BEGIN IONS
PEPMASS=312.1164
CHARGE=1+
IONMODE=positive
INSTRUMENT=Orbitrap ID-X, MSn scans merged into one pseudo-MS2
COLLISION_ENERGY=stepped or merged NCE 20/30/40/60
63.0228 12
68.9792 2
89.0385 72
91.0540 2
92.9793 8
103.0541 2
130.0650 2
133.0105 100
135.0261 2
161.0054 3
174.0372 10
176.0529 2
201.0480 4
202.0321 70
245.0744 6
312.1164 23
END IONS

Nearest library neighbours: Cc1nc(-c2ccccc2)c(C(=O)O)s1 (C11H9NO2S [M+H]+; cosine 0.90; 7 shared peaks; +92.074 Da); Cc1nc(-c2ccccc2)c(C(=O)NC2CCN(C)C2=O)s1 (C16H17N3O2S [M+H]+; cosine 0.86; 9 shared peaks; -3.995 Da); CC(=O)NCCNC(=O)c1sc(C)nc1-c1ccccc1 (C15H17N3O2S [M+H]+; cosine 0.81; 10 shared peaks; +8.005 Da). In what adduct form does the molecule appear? [M+H]+. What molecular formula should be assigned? C17H17N3OS. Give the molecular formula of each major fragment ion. 245.0744 C13H13N2OS+, 202.0321 C11H8NOS+, 201.0480 C11H9N2S+, 174.0372 C10H8NS+, 63.0228 C5H3+. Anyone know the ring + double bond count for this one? 11. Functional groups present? amide; benzene ring; thiazole. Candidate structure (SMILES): Cc1nc(-c2ccccc2)c(C(=O)NCCn2cccc2)s1. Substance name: 2-methyl-4-phenyl-N-[2-(1H-pyrrol-1-yl)ethyl]-1,3-thiazole-5-carboxamide.
